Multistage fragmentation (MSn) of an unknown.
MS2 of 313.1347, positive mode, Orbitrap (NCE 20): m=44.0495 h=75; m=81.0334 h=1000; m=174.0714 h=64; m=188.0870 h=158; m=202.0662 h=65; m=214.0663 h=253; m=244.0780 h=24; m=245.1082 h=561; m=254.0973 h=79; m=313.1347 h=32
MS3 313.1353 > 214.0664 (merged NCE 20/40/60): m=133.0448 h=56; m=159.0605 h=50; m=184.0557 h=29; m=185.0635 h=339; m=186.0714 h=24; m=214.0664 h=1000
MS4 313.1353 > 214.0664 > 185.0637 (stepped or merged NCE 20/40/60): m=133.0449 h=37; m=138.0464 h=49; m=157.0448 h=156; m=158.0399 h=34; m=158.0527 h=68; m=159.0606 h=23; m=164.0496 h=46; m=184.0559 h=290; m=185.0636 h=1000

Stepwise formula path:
C18H18FN2O2+ -(C5H9NO)-> C13H9FNO+ -(CHO)-> C12H8FN+
{"adduct": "[M+H]+", "formula": "C18H17FN2O2", "smiles": "CN(Cc1ccco1)C(=O)Cc1cccn1-c1ccc(F)cc1", "name": "2-[1-(4-FLUOROPHENYL)-1H-PYRROL-2-YL]-N-[(FURAN-2-YL)METHYL]-N-METHYLACETAMIDE"}
